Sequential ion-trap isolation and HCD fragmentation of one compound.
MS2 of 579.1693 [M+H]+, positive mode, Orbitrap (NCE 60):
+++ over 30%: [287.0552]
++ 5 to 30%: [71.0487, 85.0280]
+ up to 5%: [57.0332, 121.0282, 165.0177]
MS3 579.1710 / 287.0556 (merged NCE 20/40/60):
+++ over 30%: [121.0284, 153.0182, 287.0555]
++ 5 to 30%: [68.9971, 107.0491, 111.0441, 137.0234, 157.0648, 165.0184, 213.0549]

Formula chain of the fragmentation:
C27H31O14+, minus C12H20O8 gives C15H11O6+
Question: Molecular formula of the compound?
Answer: C27H30O14
Question: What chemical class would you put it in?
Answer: Flavonoid glycosides
Question: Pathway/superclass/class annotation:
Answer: Shikimates and Phenylpropanoids; Flavonoids; Flavonols
Question: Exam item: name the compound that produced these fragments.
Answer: Kaempferitrin
Question: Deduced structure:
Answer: CC1OC(Oc2cc(O)c3c(=O)c(OC4OC(C)C(O)C(O)C4O)c(-c4ccc(O)cc4)oc3c2)C(O)C(O)C1O
